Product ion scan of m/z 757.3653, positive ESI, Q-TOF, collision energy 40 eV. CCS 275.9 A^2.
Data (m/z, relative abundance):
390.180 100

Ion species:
[2M+Na]+
Molecular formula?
C21H25N3O3
Major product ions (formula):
390.180 C21H25N3NaO3+
